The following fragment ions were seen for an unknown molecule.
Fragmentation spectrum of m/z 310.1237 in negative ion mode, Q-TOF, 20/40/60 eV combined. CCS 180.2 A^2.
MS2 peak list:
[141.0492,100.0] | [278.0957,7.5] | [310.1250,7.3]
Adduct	[M-H]-
Formula	C14H21N3O3S
Smiles	CCCc1csc(NC(=O)N2CCCC(C(=O)OC)C2)n1
